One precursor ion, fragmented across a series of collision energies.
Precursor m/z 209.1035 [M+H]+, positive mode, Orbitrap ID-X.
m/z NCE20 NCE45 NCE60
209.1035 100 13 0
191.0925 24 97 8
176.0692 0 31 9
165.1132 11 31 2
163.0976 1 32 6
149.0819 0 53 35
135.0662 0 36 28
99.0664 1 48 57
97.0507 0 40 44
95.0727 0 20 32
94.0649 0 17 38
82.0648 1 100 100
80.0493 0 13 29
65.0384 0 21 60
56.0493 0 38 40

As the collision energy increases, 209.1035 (C9H13N4O2+) gives way to 82.0648 (C5H8N+) as the dominant ion.
Fragments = 191.0925 C9H11N4O+; 176.0692 C8H8N4O+; 165.1132 C8H13N4+; 163.0976 C8H11N4+; 149.0819 C7H9N4+; 135.0662 C6H7N4+; 99.0664 C3H7N4+; 97.0507 C3H5N4+
Formula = C9H12N4O2
Name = 4,5,7-trimethyl-4H,7H-[1,2,4]triazolo[1,5-a]pyrimidine-6-carboxylic acid
Smiles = CC1=C(C(=O)O)C(C)n2ncnc2N1C
